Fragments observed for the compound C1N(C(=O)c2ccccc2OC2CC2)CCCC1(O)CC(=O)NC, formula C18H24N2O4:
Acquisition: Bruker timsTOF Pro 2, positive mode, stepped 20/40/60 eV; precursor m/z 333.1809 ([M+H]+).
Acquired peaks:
105.070,53%;115.055,84%;133.029,100%;133.065,51%;155.119,72%;161.061,89%;213.161,39%;333.181,42%
